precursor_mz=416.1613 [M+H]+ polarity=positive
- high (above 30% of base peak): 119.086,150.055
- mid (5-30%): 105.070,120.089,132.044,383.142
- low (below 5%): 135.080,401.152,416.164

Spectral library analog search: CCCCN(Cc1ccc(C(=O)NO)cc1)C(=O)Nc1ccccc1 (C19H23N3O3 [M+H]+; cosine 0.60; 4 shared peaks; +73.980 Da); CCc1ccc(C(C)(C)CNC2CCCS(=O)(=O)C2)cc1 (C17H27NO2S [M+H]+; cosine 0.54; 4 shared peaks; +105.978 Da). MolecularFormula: C24H21N3O4. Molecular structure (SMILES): O=C(NO)c1ccc(Cn2c(=O)n(CCc3ccccc3)c(=O)c3ccccc32)cc1. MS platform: Orbitrap ID-X. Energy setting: 20% (normalized).
